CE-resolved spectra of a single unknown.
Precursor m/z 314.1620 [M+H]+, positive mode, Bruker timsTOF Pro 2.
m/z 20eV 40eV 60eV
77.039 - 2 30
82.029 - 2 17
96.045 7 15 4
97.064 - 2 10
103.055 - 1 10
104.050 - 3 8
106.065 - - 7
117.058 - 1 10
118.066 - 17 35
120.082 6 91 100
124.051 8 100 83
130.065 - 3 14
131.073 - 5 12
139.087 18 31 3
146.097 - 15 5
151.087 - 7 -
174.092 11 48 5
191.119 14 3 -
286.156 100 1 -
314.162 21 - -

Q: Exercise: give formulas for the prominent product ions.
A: 191.119 C11H15N2O+, 174.092 C11H12NO+, 146.097 C10H12N+, 139.087 C7H11N2O+, 131.073 C9H9N+, 130.065 C9H8N+, 124.051 C5H6N3O+, 120.082 C8H10N+
Q: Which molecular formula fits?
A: C16H19N5O2
Q: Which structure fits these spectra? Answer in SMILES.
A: CC1CC(NC(=O)Cc2cnnn2C)C(=O)N1c1ccccc1
